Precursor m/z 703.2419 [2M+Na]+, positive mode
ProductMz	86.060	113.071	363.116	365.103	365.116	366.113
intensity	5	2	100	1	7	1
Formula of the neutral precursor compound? C16H21FN2O3S
Main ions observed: 86.060 C4H8NO+
Structure, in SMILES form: CS(=O)(=O)N1CCCC(C(=O)NC2CCc3cc(F)ccc32)C1
Structure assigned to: N-(5-fluoro-2,3-dihydro-1H-inden-1-yl)-1-methanesulfonylpiperidine-3-carboxamide
Which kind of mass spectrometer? Bruker timsTOF Pro 2
Which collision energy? 60 eV
CCS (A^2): 249.5
